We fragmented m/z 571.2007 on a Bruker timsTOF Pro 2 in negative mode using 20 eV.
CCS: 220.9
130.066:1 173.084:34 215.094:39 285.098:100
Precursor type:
[2M-H]-
Neutral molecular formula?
C12H13F3N4O
Precursor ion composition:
C24H25F6N8O2-
Fragmentation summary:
215.094 C11H11N4O-
Assigned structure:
Cc1ccc(Cc2nnn(CC(O)C(F)(F)F)n2)cc1
